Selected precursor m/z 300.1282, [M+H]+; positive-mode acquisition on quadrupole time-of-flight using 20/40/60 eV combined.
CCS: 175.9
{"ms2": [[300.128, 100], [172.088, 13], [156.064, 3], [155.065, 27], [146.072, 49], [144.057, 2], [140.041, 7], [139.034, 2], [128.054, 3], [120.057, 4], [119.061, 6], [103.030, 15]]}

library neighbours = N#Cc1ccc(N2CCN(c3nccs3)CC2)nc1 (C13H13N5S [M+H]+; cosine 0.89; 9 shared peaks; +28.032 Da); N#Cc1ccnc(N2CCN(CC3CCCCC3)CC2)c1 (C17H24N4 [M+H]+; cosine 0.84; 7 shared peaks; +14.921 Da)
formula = C15H17N5S
smiles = CCc1cnc(N2CCN(c3ccc(C#N)cn3)CC2)s1
